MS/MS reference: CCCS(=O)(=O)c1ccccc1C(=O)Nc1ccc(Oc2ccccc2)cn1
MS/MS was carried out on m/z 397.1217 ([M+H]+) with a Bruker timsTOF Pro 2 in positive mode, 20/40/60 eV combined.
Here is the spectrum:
97.011 (4, C5H5S+), 104.026 (7, C7H4O+), 113.006 (3, C5H5OS+), 141.001 (3, C6H5O2S+), 168.996 (100, C7H5O3S+), 211.043 (49, C10H11O3S+), 397.122 (26, C21H21N2O4S+)
CCS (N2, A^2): 196.3
